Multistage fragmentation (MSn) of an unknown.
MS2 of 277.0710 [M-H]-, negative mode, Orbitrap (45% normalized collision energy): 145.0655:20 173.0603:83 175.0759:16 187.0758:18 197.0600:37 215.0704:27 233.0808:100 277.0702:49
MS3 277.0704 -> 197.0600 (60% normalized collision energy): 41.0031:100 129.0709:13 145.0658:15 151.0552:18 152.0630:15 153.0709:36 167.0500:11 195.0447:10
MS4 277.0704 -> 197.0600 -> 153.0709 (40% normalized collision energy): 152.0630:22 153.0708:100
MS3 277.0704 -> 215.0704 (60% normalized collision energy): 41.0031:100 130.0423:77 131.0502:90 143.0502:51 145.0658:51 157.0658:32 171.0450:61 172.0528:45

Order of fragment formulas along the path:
C14H13O6- -(CH4O4)-> C13H9O2- -(CO2)-> C12H9-
C14H13O6- -(CH2O3)-> C13H11O3-
formula: C14H14O6
np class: Shikimates and Phenylpropanoids > Coumarins
smiles: CC12CC(O)C(O)C=C1c1cc(O)cc(O)c1C(=O)O2
